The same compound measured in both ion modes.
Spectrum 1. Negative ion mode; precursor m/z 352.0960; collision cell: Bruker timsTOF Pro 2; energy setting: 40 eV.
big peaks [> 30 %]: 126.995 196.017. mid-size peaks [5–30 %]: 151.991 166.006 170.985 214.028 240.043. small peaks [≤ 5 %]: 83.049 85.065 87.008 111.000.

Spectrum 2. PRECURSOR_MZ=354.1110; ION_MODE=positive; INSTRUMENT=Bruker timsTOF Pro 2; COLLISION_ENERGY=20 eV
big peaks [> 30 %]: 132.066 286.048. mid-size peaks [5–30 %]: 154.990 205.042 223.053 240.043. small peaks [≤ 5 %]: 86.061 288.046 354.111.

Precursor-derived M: 353.1033 from 352.0960 as [M-H]-, 353.1037 from 354.1110 as [M+H]+.
FORMULA	C17H20ClNO5
FRAGMENTS	from the [M+H]+ precursor, 286.048 C12H13ClNO5+; 240.043 C11H11ClNO3+; 223.053 C12H12ClO2+; 154.990 C7H4ClO2+; 132.066 C5H10NO3+
SMILES	O=C(O)C1CN(C(=O)c2cc(Cl)ccc2OC2CCCC2)CCO1
